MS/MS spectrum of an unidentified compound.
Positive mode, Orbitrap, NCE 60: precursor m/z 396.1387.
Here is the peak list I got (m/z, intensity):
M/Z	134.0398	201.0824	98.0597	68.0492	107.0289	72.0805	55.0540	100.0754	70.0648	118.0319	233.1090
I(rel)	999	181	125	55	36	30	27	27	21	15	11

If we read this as [M+H]+, the neutral should be 396.1387 - 1.0073 = 395.1314 Da.
71 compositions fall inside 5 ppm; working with C18H22FN3O4S (-0.2 ppm; RDBE 9).
Working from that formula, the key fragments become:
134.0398 C8H5FN+, loss of C10H18N2O4S
107.0289 C7H4F+, loss of C11H19N3O4S
98.0597 C5H8NO+, loss of C13H15FN2O3S
72.0805 C4H10N+, loss of C14H13FN2O4S
68.0492 C4H6N+, loss of C14H17FN2O4S
Substructures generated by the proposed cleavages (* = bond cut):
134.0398 *Cc1cc(C#N)ccc1F
107.0289 *Cc1cc(*)ccc1F
98.0597 *C(=O)N1CCCC1
72.0805 *N1CCCC1
Output: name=4-fluoro-3-({[(2S,4S)-4-methoxy-2-(pyrrolidine-1-carbonyl)pyrrolidin-1-yl]sulfonyl}methyl)benzonitrile; formula=C18H22FN3O4S; smiles=c1(C#N)ccc(F)c(CS(=O)(=O)N2CC(OC)CC2C(=O)N2CCCC2)c1
